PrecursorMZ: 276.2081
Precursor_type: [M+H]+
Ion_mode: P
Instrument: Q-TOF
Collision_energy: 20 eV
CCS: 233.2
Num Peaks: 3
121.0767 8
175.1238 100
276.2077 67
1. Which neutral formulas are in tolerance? C13H26FN3O2 (-0.3 ppm), C14H30NO2P (-2.2 ppm), C16H25N3O (+3.9 ppm), C13H29N3OS (-8.4 ppm), C9H22FN9 (+9.5 ppm); 6 CHNOPSFCl formulas within 10 ppm
2. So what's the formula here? C16H25N3O
3. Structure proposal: c1ccc(CN2CCC(NCC3CCCO3)CC2)nc1
4. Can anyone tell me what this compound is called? N-{[(2R)-oxolan-2-yl]methyl}-1-[(pyridin-2-yl)methyl]piperidin-4-amine
